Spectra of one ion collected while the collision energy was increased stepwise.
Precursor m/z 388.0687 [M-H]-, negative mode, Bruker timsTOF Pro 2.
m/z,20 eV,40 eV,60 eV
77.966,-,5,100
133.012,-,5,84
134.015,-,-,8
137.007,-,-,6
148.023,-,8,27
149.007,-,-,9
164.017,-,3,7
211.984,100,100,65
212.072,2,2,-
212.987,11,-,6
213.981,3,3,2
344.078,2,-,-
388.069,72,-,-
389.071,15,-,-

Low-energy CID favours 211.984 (C8H6NO2S2-), whereas high-energy CID favours 77.966 (NO2S-).
Neutral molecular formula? C19H19NO4S2
Report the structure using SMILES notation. O=C(O)CCC(Cc1ccccc1)NS(=O)(=O)c1csc2ccccc12
